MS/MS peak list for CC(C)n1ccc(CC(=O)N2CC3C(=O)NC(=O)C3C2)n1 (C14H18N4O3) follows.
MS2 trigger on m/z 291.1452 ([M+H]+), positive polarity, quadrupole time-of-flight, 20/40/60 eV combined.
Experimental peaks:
- above 30% of base peak: 81.045 [C4H5N2+]	123.092 [C7H11N2+]	151.088 [C8H11N2O+]	291.146 [C14H19N4O3+]
- 5-30%: 109.040 [C5H5N2O+]	141.067 [C6H9N2O2+]	249.100 [C11H13N4O3+]
- below 5%: 112.040 [C5H6NO2+]
CCS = 170.4
